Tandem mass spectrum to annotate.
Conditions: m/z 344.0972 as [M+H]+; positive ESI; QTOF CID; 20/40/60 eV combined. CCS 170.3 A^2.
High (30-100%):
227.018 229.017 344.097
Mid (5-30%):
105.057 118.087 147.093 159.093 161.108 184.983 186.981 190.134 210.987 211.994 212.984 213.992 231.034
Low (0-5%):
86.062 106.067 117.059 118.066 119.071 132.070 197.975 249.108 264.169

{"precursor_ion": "C14H23BrN3O2+", "formula": "C14H22BrN3O2", "smiles": "COCC(O)CN1CCc2c(Br)cnc(N(C)C)c2C1"}
